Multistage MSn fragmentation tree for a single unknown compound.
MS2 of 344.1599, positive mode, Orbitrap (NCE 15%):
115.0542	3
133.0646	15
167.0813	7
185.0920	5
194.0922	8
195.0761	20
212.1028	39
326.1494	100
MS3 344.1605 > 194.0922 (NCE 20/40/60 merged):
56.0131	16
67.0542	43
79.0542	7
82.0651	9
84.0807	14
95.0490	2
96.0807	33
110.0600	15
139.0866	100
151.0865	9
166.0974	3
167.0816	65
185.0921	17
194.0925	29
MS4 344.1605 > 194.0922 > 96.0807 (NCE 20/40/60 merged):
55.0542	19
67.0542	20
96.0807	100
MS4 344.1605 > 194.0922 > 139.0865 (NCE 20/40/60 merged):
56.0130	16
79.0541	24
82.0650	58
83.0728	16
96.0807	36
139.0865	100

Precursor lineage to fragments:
C18H22N3O4+ -(C9H10O2)-> C9H12N3O2+ -(C3H2N2O2)-> C6H10N+
C18H22N3O4+ -(C9H10O2)-> C9H12N3O2+ -(C2HNO)-> C7H11N2O+
adduct	[M+H]+
formula	C18H21N3O4
smiles	O=C(CN1C(=O)NC2(CCCC2)C1=O)NC1c2ccccc2CC1O
